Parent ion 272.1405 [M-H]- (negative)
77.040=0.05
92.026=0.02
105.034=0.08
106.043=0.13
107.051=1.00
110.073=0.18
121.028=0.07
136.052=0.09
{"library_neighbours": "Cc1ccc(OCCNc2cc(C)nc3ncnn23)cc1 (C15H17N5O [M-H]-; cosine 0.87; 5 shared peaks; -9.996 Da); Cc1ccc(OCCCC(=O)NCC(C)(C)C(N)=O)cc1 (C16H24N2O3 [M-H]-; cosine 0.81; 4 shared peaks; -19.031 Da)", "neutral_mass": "273.1477", "formula": "C15H19N3O2", "smiles": "c1cc(OC(C)C(=O)Nc2n[nH]cc2CC)ccc1C", "name": "N-(4-ethyl-1H-pyrazol-3-yl)-2-(4-methylphenoxy)propanamide", "instrument": "Bruker timsTOF Pro 2", "collision_energy": "60 eV", "ccs": "169.8"}
